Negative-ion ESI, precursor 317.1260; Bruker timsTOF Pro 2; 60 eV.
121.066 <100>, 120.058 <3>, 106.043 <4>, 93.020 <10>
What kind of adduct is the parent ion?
[M+HCOO]-
What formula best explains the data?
C14H16N4O2
Elemental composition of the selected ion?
C15H17N4O4-
Top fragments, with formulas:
121.066 C8H9O-; 106.043 C5H4N3-; 93.020 C3HN4-
Top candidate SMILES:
c1c(C)cc(C)cc1OCC(O)Cn1cnc(C#N)n1
Putative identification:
1-[3-(3,5-dimethylphenoxy)-2-hydroxypropyl]-1H-1,2,4-triazole-3-carbonitrile
